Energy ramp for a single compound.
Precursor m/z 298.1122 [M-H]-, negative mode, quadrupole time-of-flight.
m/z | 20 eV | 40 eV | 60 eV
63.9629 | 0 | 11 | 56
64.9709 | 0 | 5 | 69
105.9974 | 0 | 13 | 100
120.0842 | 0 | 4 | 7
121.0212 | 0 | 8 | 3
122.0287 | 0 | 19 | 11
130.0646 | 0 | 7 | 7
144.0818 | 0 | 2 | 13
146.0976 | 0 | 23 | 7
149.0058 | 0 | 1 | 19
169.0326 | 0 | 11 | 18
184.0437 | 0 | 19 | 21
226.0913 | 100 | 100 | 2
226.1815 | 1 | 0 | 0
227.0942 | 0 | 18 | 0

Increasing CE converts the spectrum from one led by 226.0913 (C11H16NO2S-) to one led by 105.9974 (C2H4NO2S-).
1. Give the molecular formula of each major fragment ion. 226.0913 C11H16NO2S-; 184.0437 C8H10NO2S-; 169.0326 C8H9O2S-; 149.0058 C8H5OS-; 122.0287 C3H8NO2S-; 105.9974 C2H4NO2S-; 64.9709 HO2S-; 63.9629 O2S-
2. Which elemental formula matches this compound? C14H21NO4S
3. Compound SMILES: CCc1ccccc1S(=O)(=O)N(CCC(=O)O)C(C)C
